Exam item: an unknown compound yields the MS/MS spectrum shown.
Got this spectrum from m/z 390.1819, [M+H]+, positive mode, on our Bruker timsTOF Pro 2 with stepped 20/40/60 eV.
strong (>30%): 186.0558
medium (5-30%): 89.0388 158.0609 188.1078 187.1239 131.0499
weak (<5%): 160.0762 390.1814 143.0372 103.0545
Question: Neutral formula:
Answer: C23H23N3O3
Question: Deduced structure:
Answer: c1cccc(C(CN2CCCC2=O)NC(=O)c2cn(C)c(=O)c3ccccc23)c1
